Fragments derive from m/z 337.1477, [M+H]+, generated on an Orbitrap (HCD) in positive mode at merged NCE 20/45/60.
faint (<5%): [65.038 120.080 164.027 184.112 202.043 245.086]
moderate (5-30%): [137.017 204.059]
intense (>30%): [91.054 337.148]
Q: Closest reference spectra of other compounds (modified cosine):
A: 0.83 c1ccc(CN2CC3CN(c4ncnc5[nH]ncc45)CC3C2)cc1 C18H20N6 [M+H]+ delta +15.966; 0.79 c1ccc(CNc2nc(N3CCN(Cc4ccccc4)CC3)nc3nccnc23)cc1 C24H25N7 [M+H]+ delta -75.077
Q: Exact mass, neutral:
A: 336.1409
Q: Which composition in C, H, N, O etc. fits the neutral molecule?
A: C19H20N4S
Q: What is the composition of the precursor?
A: C19H21N4S+
Q: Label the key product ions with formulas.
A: 204.059 C10H10N3S+; 137.017 C6H5N2S+; 91.054 C7H7+
Q: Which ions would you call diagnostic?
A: 91.054 = benzyl/tropylium
Q: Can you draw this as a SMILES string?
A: c1ccc(CN2CC3CN(c4nc5cnccc5s4)CC3C2)cc1
